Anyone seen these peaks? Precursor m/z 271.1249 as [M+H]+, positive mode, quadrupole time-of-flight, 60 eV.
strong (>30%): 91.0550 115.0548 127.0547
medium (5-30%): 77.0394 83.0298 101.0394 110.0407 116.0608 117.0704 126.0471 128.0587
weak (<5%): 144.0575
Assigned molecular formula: C16H15FN2O. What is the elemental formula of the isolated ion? C16H16FN2O+. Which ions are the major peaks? 127.0547 C10H7+; 115.0548 C9H7+; 110.0407 C6H5FN+. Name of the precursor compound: (1S,2S)-N-[(3-fluoropyridin-2-yl)methyl]-2-phenylcyclopropane-1-carboxamide. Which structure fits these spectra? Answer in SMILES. O=C(NCc1ncccc1F)C1CC1c1ccccc1.
